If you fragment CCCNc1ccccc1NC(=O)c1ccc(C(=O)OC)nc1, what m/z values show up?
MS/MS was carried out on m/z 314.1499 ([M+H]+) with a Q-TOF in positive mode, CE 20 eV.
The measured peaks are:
119.061 7 <C7H7N2+>; 164.035 48 <C8H6NO3+>; 166.050 7 <C8H8NO3+>; 254.093 27 <C14H12N3O2+>; 254.130 12 <C15H16N3O+>; 282.123 7 <C16H16N3O2+>; 296.140 15 <C17H18N3O2+>; 314.151 100 <C17H20N3O3+>
